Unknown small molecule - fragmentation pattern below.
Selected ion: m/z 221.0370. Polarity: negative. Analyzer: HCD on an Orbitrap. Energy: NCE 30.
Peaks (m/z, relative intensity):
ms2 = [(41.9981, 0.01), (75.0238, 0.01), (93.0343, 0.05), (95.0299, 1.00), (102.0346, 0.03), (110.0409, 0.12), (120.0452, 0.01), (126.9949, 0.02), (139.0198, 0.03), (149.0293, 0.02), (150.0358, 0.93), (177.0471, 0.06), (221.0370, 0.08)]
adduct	[M-H]-
precursor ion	C10H6FN2O3-
neutral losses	CO2 (carbon dioxide) to 177.0471
formula	C10H7FN2O3
groups	carboxylic acid; phenol; benzene ring; pyrazole; aryl fluoride
smiles	O=C(O)c1nn(-c2ccccc2F)cc1O
name	1-(2-fluorophenyl)-4-hydroxy-1H-pyrazole-3-carboxylic acid
